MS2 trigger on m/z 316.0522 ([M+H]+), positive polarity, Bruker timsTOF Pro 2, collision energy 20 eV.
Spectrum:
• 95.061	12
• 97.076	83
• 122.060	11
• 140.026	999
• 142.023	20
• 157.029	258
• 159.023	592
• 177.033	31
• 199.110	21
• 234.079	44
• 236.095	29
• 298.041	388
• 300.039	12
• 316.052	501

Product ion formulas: 298.041 C12H13ClN3O2S+, 159.023 C5H7N2O2S+, 140.026 C7H7ClN+, 97.076 C5H9N2+
Neutral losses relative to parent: H2O (water) to 298.041
What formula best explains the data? C12H14ClN3O3S
Degree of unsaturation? 7
Present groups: alcohol, aniline nitrogen, sulfonamide, benzene ring, imidazole, aryl chloride
Compound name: N-[2-chloro-3-(hydroxymethyl)phenyl]-1,2-dimethyl-1H-imidazole-4-sulfonamide
SMILES: Cc1nc(S(=O)(=O)Nc2cccc(CO)c2Cl)cn1C
